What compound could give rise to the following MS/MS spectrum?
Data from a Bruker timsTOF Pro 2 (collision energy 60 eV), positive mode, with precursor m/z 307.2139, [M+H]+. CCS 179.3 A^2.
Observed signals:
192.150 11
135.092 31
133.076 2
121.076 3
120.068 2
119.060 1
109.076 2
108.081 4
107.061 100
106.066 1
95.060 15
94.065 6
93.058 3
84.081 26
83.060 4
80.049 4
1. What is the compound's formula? C16H26N4O2
2. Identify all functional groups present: amide, tertiary amine, piperidine, morpholine, pyrazole
3. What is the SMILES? C1(c2cnn(C)c2)CCN(C(C)C(=O)N2CCOCC2)CC1
